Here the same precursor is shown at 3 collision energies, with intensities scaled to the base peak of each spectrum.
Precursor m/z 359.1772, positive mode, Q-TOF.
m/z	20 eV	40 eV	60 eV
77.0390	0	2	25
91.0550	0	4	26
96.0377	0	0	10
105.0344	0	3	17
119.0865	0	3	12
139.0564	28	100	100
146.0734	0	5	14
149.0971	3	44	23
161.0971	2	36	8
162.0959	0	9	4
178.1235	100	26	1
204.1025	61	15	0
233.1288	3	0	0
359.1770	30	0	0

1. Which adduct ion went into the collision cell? [M+H]+
2. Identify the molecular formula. C20H23FN2O3
3. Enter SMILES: COc1ccc2c(c1)CCN(C(=O)NCc1ccc(OC)c(F)c1)CC2
